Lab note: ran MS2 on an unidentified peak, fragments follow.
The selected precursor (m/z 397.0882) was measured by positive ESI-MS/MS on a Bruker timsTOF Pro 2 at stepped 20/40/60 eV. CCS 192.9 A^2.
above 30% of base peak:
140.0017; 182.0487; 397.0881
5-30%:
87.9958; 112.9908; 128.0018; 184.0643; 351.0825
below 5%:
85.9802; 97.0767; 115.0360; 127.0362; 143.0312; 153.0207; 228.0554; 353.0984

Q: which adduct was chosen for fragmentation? [M+H]+
Give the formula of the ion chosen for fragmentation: C17H16ClF2N4O3+
Interpreted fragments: 353.0984 C16H16ClF2N4O+; 351.0825 C16H14ClF2N4O+; 143.0312 C7H5F2O+; 127.0362 C7H5F2+; 115.0360 C6H5F2+
Characteristic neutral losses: CO2 (carbon dioxide) to 353.0984; CH2O2 (formic acid (or H2O + CO)) to 351.0825
Elemental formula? C17H15ClF2N4O3
Ring/double-bond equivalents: 11
Putative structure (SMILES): O=C(NC(C(=O)O)c1cc(F)ccc1F)c1nc(N2CCCC2)ncc1Cl
